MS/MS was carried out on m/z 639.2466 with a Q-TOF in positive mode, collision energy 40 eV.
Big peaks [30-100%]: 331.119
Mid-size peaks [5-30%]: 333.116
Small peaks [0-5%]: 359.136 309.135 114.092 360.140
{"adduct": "[2M+Na]+", "formula": "C16H21ClN2O2", "smiles": "COC1CC(C(=O)NC2(c3cccc(Cl)c3)CC2)N(C)C1"}
